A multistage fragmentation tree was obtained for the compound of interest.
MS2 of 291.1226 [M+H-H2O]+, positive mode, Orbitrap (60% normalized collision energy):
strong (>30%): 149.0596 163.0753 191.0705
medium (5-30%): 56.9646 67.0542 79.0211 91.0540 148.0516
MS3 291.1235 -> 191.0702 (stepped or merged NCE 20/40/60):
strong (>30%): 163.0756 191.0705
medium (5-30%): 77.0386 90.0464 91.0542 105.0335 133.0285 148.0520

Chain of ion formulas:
C16H19O5+ -(C5H8O2)-> C11H11O3+
FORMULA	C16H20O6
SMILES	COc1cc(OC)c2c(=O)oc(CC(O)CC(C)O)cc2c1
